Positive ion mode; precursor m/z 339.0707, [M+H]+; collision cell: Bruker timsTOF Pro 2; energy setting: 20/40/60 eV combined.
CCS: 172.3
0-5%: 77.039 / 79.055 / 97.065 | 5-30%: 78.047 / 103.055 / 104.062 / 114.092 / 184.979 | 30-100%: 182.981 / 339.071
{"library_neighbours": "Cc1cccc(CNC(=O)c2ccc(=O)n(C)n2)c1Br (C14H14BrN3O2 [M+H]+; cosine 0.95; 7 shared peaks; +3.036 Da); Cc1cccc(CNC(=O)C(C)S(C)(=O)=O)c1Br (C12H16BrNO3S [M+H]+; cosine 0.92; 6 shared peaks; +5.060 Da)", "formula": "C15H19BrN2O2", "diagnostic_ions": "77.039 = phenyl", "smiles": "C(NC(=O)NC1CC2CCC1O2)c1ccc(Br)c(C)c1"}
